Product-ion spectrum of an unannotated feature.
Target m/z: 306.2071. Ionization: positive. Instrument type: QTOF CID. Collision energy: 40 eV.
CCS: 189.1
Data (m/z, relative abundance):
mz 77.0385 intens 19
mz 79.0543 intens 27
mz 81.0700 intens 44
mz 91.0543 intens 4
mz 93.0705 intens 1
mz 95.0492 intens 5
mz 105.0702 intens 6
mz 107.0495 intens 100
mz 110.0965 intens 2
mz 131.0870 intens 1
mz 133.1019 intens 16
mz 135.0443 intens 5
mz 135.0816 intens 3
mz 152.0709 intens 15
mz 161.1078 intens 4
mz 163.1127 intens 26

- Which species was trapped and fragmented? [M+H]+
- Write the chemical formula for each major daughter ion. 163.1127 C11H15O+; 107.0495 C7H7O+; 81.0700 C6H9+; 79.0543 C6H7+; 77.0385 C6H5+
- Ion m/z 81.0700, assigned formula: C6H9+
- Proposed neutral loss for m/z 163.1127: C7H13NO2
- What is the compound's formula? C18H27NO3
- Substructure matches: amide; alcohol; benzene ring
- Best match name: 2-(4-tert-butylphenoxy)-N-(4-hydroxycyclohexyl)acetamide
- Output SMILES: CC(C)(C)c1ccc(OCC(=O)NC2CCC(O)CC2)cc1
